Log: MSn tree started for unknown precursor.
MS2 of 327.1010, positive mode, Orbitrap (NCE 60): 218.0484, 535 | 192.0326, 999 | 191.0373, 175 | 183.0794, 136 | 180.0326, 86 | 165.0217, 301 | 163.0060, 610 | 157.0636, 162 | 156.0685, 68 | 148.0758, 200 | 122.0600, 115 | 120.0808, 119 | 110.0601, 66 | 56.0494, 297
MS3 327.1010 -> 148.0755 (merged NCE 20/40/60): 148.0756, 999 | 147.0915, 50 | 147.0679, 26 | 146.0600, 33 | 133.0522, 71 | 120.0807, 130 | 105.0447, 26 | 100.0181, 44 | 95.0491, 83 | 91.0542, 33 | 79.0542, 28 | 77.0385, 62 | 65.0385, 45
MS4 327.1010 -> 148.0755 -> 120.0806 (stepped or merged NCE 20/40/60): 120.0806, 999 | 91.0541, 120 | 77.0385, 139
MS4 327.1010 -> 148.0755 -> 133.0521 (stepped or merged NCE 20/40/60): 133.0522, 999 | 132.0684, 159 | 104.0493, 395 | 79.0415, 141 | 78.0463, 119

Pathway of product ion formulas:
C17H16ClN4O+ -(C8H6ClN3)-> C9H10NO+ -(CO)-> C8H10N+
C17H16ClN4O+ -(C8H6ClN3)-> C9H10NO+ -(CH3)-> C8H7NO+
Ion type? [M+H]+. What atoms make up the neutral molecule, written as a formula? C17H15ClN4O. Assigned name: 6-chloro-4-{3-[(2-methylpyridin-4-yl)oxy]azetidin-1-yl}quinazoline. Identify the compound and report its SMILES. Cc1cc(OC2CN(c3ncnc4ccc(Cl)cc34)C2)ccn1.
